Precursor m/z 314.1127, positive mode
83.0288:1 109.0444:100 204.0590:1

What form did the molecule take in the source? [M+H]+. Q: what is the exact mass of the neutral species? 313.1049. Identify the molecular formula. C17H16FN3S. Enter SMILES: Fc1ccc(CNc2ncnc3sc4c(c23)CCCC4)cc1. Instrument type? Orbitrap ID-X. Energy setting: NCE 60.
